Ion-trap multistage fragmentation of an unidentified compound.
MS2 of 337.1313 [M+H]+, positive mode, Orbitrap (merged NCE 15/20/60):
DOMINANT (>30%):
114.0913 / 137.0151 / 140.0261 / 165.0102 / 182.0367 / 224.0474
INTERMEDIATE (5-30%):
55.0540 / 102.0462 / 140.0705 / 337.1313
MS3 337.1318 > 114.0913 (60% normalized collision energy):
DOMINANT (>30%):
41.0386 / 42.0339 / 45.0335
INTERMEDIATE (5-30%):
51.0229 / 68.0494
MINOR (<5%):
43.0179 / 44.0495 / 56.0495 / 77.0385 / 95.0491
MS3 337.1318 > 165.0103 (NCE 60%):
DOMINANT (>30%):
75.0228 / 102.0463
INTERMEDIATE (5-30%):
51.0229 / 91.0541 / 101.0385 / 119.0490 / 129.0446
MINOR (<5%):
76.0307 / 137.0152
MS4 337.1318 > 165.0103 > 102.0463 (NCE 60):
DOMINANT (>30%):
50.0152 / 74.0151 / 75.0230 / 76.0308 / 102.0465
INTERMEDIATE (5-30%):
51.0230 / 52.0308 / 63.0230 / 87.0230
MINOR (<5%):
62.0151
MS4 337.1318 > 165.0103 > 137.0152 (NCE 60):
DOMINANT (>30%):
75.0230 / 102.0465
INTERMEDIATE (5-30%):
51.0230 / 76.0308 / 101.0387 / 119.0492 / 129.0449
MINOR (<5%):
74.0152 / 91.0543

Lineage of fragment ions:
C17H22ClN2O3+ -(C11H10ClNO2)-> C6H12NO+
C17H22ClN2O3+ -(C8H16N2O2)-> C9H6ClO+ -(CClO)-> C8H6+
C17H22ClN2O3+ -(C8H16N2O2)-> C9H6ClO+ -(CO)-> C8H6Cl+
formula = C17H21ClN2O3
smiles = N1(C(=O)CC(NC(C)=O)c2ccc(Cl)cc2)CCOCC12CC2
